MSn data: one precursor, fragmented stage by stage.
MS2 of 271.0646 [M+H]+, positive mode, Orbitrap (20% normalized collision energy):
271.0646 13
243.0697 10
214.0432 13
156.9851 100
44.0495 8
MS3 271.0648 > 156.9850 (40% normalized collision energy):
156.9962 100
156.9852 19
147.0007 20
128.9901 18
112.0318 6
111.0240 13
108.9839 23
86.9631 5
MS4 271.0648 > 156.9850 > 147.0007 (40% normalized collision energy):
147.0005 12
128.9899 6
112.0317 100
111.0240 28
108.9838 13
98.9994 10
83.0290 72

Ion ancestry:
C12H13ClFN2O2+ -(C5H10N2O)-> C7H3ClFO+
FORMULA	C12H12ClFN2O2
SMILES	O=C1CN(C(=O)c2cccc(F)c2Cl)CCCN1
